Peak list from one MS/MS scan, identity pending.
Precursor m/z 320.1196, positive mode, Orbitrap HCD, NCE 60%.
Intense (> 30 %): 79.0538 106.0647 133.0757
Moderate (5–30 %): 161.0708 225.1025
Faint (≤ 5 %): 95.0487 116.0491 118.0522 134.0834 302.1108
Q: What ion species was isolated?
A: [M+H]+
Q: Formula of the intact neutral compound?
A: C16H15F2N3O2
Q: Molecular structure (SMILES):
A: O=C(Nc1cccc(OC(F)F)c1)c1ncnc2c1CCCC2
